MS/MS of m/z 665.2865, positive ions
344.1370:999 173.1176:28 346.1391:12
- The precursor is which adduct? [2M+Na]+
- So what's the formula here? C19H19N3O2
- Instrument: Bruker timsTOF Pro 2
- Energy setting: 60 eV
- CCS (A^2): 246.2
